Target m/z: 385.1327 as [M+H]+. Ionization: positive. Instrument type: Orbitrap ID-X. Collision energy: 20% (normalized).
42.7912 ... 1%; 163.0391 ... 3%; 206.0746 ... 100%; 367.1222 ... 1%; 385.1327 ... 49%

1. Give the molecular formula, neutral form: C19H20N4O3S
2. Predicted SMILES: COC(=O)c1ccc(C(=O)NCCc2csc(-n3nc(C)cc3C)n2)cc1
